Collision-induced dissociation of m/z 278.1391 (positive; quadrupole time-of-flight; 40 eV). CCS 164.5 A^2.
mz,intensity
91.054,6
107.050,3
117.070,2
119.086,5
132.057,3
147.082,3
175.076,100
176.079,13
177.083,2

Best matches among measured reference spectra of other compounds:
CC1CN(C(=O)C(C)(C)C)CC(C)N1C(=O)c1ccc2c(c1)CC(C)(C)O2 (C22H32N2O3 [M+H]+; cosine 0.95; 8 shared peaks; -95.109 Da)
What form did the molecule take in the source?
[M+H]+
Which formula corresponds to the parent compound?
C15H19NO4
What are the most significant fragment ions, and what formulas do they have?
175.076 C11H11O2+, 119.086 C9H11+, 91.054 C7H7+
Best-matching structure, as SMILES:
COC(=O)CCNC(=O)c1cc2c(cc1O)CCCC2
